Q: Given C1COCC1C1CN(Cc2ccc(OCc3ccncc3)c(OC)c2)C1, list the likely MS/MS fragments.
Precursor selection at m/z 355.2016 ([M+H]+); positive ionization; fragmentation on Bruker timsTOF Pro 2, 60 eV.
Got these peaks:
m/e	RA (%)
92.0503	100
135.0452	6
141.0711	7
156.0816	7
166.0659	3
167.0738	47
184.0765	4
196.0768	9
